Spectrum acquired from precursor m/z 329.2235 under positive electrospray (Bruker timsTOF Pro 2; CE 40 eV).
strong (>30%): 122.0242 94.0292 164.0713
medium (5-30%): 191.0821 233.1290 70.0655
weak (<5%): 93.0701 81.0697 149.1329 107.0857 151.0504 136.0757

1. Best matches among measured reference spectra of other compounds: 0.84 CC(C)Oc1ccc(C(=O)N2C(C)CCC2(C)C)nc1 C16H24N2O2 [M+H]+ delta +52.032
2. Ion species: [M+H-H2O]+
3. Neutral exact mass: 346.2256
4. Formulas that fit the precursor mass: C13H30N8OS (+1.3 ppm), C20H30N2O3 (+3.3 ppm), C20H30F4 (-4.6 ppm), C20H33ClF2 (+8.4 ppm), C17H32ClFN4 (-9.1 ppm); 19 CHNOPSFCl formulas within 10 ppm
5. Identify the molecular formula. C20H30N2O3
6. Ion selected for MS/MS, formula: C20H29N2O2+
7. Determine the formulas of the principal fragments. 233.1290 C13H17N2O2+; 191.0821 C10H11N2O2+; 164.0713 C9H10NO2+; 122.0242 C6H4NO2+; 94.0292 C5H4NO+; 70.0655 C4H8N+
8. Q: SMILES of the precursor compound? CC(C)Oc1ccc(C(=O)N2CCCC2C2CCCCC2(C)O)nc1
